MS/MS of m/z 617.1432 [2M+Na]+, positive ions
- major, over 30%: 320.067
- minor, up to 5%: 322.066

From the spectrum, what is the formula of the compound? C14H16ClNO4. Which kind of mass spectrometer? Bruker timsTOF Pro 2. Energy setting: 20 eV. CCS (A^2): 237.6.
